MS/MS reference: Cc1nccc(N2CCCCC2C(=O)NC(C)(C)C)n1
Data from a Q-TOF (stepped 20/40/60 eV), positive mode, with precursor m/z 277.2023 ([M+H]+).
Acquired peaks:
94.0533 <15> 136.0878 <8> 148.0879 <20> 176.1191 <25> 177.1264 <24> 221.1402 <24>
277.2029 <100>
